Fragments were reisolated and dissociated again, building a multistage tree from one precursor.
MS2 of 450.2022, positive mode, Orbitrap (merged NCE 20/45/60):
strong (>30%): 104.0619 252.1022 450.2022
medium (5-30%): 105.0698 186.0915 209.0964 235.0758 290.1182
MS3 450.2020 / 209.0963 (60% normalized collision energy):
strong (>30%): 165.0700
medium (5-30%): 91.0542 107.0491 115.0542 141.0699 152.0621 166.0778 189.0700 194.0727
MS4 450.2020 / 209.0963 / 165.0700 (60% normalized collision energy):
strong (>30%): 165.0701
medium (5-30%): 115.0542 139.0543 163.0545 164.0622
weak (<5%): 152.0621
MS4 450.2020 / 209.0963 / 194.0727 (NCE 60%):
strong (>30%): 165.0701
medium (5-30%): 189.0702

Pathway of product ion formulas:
C25H28N3O5+, minus C10H15N3O4 gives C15H13O+, minus C2H4O gives C13H9+
C25H28N3O5+, minus C10H15N3O4 gives C15H13O+, minus CH3 gives C14H10O+
Q: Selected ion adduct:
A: [M+H]+
Q: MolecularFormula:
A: C25H27N3O5
Q: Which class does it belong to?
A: Organoheterocyclic compounds / Isoindoles and derivatives
Q: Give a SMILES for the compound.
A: O=C1CCC(N2Cc3c(OCc4ccc(CN5CCOCC5)cc4)cccc3C2=O)C(=O)N1
Q: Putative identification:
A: Iberdomide
